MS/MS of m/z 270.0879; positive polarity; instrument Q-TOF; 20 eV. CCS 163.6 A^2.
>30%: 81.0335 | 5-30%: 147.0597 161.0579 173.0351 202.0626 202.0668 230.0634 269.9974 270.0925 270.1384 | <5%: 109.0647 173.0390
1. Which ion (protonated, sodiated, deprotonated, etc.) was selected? [M+H]+
2. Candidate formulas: C6H13ClFN7O2 (+1.1 ppm), C9H14F3N3OS (-1.3 ppm), C14H11N3O3 (+2.2 ppm); 25 CHNOPSFCl formulas within 10 ppm
3. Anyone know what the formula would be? C14H11N3O3
4. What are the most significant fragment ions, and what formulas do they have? 202.0626 C10H8N3O2+; 173.0351 C9H5N2O2+; 81.0335 C5H5O+
5. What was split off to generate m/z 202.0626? C4H4O
6. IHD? 11
7. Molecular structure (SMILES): O=C(NCc1ccco1)c1n[nH]c(=O)c2ccccc12
